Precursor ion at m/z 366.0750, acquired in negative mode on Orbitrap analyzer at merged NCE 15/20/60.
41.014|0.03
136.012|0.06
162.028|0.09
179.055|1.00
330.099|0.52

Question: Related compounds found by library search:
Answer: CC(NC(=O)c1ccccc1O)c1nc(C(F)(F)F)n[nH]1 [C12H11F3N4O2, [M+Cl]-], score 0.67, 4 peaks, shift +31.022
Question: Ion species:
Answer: [M+Cl]-
Question: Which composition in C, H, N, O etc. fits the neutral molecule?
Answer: C13H13F4N5O
Question: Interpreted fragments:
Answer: 330.099 C13H12F4N5O-, 179.055 C5H6F3N4-, 162.028 C5H3F3N3-
Question: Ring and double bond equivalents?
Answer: 8
Question: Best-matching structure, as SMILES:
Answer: Cc1cccc(NC(=O)NC(C)c2nc(C(F)(F)F)n[nH]2)c1F
